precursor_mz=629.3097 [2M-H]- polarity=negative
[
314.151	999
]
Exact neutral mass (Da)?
315.1583
Formula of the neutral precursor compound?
C17H21N3O3
Note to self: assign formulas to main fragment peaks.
314.151 C17H20N3O3-
Instrument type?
Bruker timsTOF Pro 2
Energy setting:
20 eV
Collision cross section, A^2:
265.8
